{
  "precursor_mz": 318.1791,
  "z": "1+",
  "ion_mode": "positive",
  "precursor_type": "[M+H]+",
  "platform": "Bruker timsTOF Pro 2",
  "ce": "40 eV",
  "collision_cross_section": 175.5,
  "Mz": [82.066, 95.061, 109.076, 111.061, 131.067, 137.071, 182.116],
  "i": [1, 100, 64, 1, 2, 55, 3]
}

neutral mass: 317.1715
precursor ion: C15H23F3N3O+
fragments: 182.116 C8H15F3N+, 137.071 C7H9N2O+, 109.076 C6H9N2+, 95.061 C5H7N2+
formula: C15H22F3N3O
rdbe: 5
smiles: n1(C)ccc(CCC(=O)N(C)C2CCC(C(F)(F)F)CC2)n1
